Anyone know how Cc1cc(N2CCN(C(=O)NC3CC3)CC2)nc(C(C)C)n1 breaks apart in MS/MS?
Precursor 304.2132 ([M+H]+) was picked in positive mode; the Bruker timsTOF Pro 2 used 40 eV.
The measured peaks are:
   peak_mz      Abund
   137.106      0.042
   152.119      0.051
   163.111      0.022
   164.119      0.032
   165.126      0.022
   178.134      0.192
   205.146      0.022
   206.153      0.023
   221.177      1.000
   247.156      0.042
   304.214      0.020
Ion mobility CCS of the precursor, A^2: 180.6
